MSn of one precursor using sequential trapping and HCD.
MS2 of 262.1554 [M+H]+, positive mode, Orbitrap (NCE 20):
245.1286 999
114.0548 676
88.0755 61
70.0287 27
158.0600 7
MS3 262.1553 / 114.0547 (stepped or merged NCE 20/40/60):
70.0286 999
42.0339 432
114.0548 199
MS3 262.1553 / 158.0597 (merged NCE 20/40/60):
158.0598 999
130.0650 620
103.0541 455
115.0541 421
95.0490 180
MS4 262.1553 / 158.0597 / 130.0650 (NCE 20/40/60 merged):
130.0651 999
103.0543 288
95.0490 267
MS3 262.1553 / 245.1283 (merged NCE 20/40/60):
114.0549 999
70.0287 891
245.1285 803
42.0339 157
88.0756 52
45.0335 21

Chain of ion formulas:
C14H20N3O2+, minus C9H12N2 gives C5H8NO2+
C14H20N3O2+, minus C4H12N2O gives C10H8NO+, minus CO gives C9H8N+
C14H20N3O2+, minus H3N gives C14H17N2O2+
Q: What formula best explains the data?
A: C14H19N3O2
Q: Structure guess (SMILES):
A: NC1c2ccccc2CC1NC(=O)N1CCOCC1
